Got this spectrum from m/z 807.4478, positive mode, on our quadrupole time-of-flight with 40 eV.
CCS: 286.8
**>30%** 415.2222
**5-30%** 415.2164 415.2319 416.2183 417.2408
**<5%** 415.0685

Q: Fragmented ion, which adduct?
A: [2M+Na]+
Q: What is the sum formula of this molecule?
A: C17H28N8O3
